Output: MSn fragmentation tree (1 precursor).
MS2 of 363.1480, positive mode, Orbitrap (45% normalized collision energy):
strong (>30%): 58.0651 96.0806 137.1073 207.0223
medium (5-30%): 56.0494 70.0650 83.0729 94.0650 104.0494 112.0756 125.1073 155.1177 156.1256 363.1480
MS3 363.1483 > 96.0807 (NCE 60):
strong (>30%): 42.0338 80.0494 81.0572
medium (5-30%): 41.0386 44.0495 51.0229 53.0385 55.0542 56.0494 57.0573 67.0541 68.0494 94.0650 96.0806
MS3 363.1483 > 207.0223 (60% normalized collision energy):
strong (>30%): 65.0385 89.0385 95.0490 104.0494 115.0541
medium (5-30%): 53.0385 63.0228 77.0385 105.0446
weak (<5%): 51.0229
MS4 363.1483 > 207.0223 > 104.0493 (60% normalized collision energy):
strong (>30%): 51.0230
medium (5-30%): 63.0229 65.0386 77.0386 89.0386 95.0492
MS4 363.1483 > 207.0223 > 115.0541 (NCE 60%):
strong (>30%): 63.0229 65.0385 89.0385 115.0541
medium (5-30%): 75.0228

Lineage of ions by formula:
C17H23N4O3S+ -(C11H13N3O3S)-> C6H10N+
C17H23N4O3S+ -(C8H16N2O)-> C9H7N2O2S+
Q: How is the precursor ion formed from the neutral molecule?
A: [M+H]+
Q: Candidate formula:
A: C17H22N4O3S
Q: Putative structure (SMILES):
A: CN1CCC2OCCN(S(=O)(=O)c3cnn(-c4ccccc4)c3)C2C1
